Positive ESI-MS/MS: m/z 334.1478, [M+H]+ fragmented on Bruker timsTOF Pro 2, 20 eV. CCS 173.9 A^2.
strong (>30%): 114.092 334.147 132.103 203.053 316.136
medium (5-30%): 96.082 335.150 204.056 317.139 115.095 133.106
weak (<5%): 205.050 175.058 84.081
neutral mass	333.1399
fragments	316.136 C18H22NO2S+; 203.053 C12H11OS+; 175.058 C11H11S+; 132.103 C6H14NO2+; 114.092 C6H12NO+; 96.082 C6H10N+
formula	C18H23NO3S
rdbe	8
groups	amide, alcohol, benzene ring, piperidine, thiophene
smiles	c12ccccc1c(CCCC(=O)N1CCCC(O)(CO)C1)cs2
